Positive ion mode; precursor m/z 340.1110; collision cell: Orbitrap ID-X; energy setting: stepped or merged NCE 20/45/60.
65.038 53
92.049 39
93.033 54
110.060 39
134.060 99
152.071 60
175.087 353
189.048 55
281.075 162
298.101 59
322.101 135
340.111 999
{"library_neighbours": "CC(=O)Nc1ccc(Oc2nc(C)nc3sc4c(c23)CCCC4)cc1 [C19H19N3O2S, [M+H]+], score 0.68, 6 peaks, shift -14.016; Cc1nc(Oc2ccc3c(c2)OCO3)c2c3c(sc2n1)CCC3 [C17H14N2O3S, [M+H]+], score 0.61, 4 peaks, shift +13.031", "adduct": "[M+H]+", "candidate_formulas": "C15H21ClF3NS (+0.6 ppm), C7H17ClF3N7O3 (+1.1 ppm), C18H17N3O2S (-1.3 ppm), C12H16F3N3O5 (-1.4 ppm), C12H23Cl2N5S (-4.1 ppm); 37 CHNOPSFCl formulas within 5 ppm", "formula": "C18H17N3O2S", "fragments": "322.101 C18H16N3OS+; 298.101 C16H16N3OS+; 281.075 C16H13N2OS+; 189.048 C10H9N2S+; 152.071 C8H10NO2+; 134.060 C8H8NO+; 93.033 C6H5O+; 65.038 C5H5+", "rdbe": "12", "smiles": "CC(=O)Nc1cccc(Oc2nc(C)nc3sc4c(c23)CCC4)c1"}
